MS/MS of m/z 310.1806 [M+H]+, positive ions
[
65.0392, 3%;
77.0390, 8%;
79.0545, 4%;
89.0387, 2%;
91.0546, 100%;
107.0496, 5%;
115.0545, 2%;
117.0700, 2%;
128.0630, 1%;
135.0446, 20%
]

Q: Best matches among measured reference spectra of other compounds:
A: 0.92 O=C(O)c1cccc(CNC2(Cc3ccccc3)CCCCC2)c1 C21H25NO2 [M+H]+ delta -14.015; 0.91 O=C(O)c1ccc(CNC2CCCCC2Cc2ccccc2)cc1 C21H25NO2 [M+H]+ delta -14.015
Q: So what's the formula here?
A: C20H23NO2
Q: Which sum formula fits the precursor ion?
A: C20H24NO2+
Q: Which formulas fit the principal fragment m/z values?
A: 135.0446 C8H7O2+, 107.0496 C7H7O+, 91.0546 C7H7+, 79.0545 C6H7+, 77.0390 C6H5+, 65.0392 C5H5+
Q: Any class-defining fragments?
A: 91.0546 = benzyl/tropylium, 77.0390 = phenyl
Q: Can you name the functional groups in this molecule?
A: carboxylic acid; tertiary amine; benzene ring
Q: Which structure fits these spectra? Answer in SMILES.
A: CN(Cc1cccc(C(=O)O)c1)C1CCCC1c1ccccc1
Q: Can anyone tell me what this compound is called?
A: 3-{[methyl(2-phenylcyclopentyl)amino]methyl}benzoic acid
Q: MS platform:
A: Bruker timsTOF Pro 2
Q: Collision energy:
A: 60 eV
Q: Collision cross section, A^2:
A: 170.5
